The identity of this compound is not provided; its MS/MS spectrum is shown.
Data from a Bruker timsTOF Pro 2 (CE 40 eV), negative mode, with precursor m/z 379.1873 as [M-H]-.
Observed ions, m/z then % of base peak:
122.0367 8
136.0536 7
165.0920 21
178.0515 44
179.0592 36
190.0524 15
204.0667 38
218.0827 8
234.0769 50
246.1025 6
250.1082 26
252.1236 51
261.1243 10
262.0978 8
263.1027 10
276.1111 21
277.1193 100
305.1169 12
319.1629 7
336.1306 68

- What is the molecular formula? C19H28N2O6
- 2D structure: COc1cc(C(=O)N2CCOC(CN(C)CC(=O)O)C2)ccc1OC(C)C
